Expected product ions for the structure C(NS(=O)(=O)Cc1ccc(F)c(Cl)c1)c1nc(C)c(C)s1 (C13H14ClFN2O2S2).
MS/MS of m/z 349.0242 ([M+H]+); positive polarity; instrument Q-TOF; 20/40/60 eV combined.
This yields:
intense at m/z 126.0382 / 143.0068.
moderate at m/z 86.0197 / 107.0301 / 349.0249.
faint at m/z 108.0377 / 116.9911 / 285.0634.
Ion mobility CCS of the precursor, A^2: 173.3
